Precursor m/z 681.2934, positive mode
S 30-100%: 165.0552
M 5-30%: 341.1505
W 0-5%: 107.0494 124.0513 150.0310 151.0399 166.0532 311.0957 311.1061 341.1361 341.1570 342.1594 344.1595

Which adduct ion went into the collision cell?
[2M+H]+
So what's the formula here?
C19H20N2O4
Precursor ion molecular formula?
C38H41N4O8+
Give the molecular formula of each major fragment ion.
341.1505 C19H21N2O4+, 165.0552 C9H9O3+
Which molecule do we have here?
2,5-dimethoxy-N-(1-methyl-2-oxo-1,2,3,4-tetrahydroquinolin-6-yl)benzamide
Identify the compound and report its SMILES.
COc1ccc(OC)c(C(=O)Nc2ccc3c(c2)CCC(=O)N3C)c1
MS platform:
Bruker timsTOF Pro 2
Collision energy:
60 eV
